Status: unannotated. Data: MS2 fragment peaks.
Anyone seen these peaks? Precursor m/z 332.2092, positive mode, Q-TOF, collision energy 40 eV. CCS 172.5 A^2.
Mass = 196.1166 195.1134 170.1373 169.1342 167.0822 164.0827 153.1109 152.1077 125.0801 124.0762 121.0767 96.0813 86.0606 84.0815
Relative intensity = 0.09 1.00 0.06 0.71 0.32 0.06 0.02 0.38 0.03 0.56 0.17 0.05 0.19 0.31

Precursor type [M+H]+; M(neutral) = 332.2092 - 1.0073 = 331.2019 Da.
Q: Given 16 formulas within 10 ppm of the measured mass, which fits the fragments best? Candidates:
C14H26FN5O3 -0.1 ppm, 95%
C15H30N3O3P -1.7 ppm, 93%
C17H25N5O2 +3.3 ppm, 95%
C12H26ClN9 +5.9 ppm, 69%
C14H29N5O2S -6.9 ppm, 96%
Result: C17H25N5O2 (+3.3 ppm, RDBE 8). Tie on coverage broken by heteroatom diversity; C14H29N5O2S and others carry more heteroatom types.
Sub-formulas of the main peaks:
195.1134 C10H15N2O2+, loss of C7H11N3
169.1342 C9H17N2O+, loss of C8H9N3O
167.0822 C8H11N2O2+, loss of C9H15N3
152.1077 C9H14NO+, loss of C8H12N4O
124.0762 C7H10NO+, loss of C10H16N4O
Substructure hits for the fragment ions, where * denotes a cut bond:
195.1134 *C(=O)N1CCC(N2CCCC2=O)CC1
169.1342 *N1CCC(N2CCCC2=O)CC1
152.1077 *CCC(CC*)N1CCCC1=O
The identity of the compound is O=C(NC1CCc2cn[nH]c2C1)N1CCC(N2CCCC2=O)CC1, formula C17H25N5O2.
